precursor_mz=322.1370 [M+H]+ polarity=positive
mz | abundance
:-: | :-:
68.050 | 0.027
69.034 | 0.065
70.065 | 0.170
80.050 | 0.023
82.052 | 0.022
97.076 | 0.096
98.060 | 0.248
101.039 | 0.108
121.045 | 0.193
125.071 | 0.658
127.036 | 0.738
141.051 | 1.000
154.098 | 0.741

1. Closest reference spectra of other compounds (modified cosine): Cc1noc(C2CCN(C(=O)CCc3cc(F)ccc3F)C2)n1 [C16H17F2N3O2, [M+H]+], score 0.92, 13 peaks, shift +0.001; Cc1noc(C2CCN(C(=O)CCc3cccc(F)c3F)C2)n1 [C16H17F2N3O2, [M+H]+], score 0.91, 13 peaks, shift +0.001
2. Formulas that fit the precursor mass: C14H22F2NO3P (-2.5 ppm), C16H17F2N3O2 (+2.6 ppm), C16H20FN3OS (-4.3 ppm), C11H20FN5O3S (+8.2 ppm), C9H22F2N3O5P (+10.0 ppm); 42 CHNOPSFCl formulas within 10 ppm
3. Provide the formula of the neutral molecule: C16H17F2N3O2
4. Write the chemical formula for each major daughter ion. 154.098 C7H12N3O+; 141.051 C8H7F2+; 127.036 C7H5F2+; 125.071 C6H9N2O+; 121.045 C8H6F+; 101.039 C8H5+; 98.060 C5H8NO+; 70.065 C4H8N+
5. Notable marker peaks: 70.065 = pyrrolinium (proline/pyrrolidine immonium)
6. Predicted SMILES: Cc1noc(C2CCN(C(=O)CCc3ccc(F)cc3F)C2)n1
7. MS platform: Bruker timsTOF Pro 2
8. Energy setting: 40 eV
9. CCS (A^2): 171.0
